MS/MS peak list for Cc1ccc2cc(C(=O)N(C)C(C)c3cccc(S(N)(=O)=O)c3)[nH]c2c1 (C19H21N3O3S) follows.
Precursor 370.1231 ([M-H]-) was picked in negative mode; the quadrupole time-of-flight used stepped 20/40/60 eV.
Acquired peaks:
79.9809;4(H2NO2S-) 118.0665;5(C8H8N-) 130.0667;13(C9H8N-) 149.1084;4 182.0285;22(C8H8NO2S-) 187.0880;6(C11H11N2O-) 213.0706;32(C9H13N2O2S-) 239.0499;7 271.1247;5(C19H15N2-) 288.1506;7
313.1017;7(C17H17N2O2S-) 370.1230;100(C19H20N3O3S-)
Ion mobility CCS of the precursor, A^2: 199.1
